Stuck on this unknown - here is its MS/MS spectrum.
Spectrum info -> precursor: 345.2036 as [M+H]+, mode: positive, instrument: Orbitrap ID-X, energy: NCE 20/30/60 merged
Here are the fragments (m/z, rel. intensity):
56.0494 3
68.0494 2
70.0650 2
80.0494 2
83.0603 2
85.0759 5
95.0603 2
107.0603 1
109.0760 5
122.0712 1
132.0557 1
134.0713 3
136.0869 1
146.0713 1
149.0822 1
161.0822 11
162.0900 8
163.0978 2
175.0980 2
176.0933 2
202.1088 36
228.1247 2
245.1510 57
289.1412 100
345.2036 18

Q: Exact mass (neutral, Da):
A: 344.1961
Q: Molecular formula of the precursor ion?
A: C17H25N6O2+
Q: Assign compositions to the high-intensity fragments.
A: 289.1412 C13H17N6O2+, 245.1510 C12H17N6+, 202.1088 C10H12N5+, 162.0900 C8H10N4+, 161.0822 C8H9N4+
Q: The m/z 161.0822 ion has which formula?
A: C8H9N4+
Q: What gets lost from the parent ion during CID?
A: C4H8 (butene) to 289.1412, C5H8O2 (C5H8O2 (Boc group as isobutene + CO2)) to 245.1510
Q: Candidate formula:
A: C17H24N6O2
Q: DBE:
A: 9
Q: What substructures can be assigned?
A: aniline nitrogen; carbamate; piperazine; pyrazole
Q: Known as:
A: tert-butyl 4-[6-(1-methyl-1H-pyrazol-4-yl)pyrazin-2-yl]piperazine-1-carboxylate
Q: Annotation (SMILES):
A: Cn1cc(-c2cncc(N3CCN(C(=O)OC(C)(C)C)CC3)n2)cn1
